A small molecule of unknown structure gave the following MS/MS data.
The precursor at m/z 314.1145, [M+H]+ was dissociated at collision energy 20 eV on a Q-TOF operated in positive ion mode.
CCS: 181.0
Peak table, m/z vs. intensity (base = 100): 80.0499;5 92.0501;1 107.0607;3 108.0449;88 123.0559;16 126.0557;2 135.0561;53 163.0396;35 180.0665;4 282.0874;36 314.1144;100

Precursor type [M+H]+; M(neutral) = 314.1145 - 1.0073 = 313.1072 Da.
For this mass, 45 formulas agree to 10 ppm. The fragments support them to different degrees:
C16H15N3O4 +3.1 ppm, 100%
C14H17F2N3OS +3.8 ppm, 99%
C11H16ClN7O2 +5.8 ppm, 100%
C10H16N7O3P +6.4 ppm, 100%
C9H12FN9O3 +8.0 ppm, 100%
Rather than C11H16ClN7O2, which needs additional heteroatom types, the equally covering C16H15N3O4 is selected (+3.1 ppm, RDBE 11).
Annotated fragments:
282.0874 C15H12N3O3+, loss of methanol (CH4O)
163.0396 C9H7O3+, loss of C7H9N3O
135.0561 C7H7N2O+, loss of C9H9NO3
123.0559 C6H7N2O+, loss of C10H9NO3
108.0449 C6H6NO+, loss of C10H10N2O3
Observed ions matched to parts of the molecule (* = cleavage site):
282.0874 *C(=O)c1ccc(C(=O)N2CCc3nc[nH]c(=O)c3C2)cc1
163.0396 *C(=O)c1ccc(C(=O)OC)cc1
135.0561 *CCc1nc[nH]c(=O)c1C*
Answer: C16H15N3O4, COC(=O)c1ccc(C(=O)N2CCc3nc[nH]c(=O)c3C2)cc1
Remember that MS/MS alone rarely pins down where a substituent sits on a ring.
